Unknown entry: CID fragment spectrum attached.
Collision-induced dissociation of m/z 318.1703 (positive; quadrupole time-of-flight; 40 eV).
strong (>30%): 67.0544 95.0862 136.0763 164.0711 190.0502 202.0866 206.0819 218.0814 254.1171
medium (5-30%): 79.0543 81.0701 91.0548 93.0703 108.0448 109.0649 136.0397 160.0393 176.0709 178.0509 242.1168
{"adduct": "[M+H-NH3]+", "formula": "C18H26N2O4", "smiles": "O(CC)c1ccc(NC(=O)CCCC2CCOCC2)c(C(N)=O)c1"}
